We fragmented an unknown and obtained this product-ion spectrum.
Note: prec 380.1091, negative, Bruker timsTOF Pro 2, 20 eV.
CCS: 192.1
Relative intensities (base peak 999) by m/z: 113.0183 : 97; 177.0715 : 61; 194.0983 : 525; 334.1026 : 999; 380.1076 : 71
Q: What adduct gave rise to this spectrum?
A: [M+HCOO]-
Q: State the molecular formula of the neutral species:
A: C16H18FN3O2S
Q: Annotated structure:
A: CC1(C)CC(NC(=O)NCc2cscn2)c2ccc(F)cc2O1
